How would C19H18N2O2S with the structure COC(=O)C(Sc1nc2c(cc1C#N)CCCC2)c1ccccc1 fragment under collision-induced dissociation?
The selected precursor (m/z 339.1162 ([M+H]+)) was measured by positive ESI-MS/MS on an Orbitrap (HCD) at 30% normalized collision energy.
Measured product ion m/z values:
339.115  6 "C19H19N2O2S+"
307.090  3 "C18H15N2OS+"
279.095  58 "C17H15N2S+"
149.059  100 "C9H9O2+"
121.064  99 "C8H9O+"
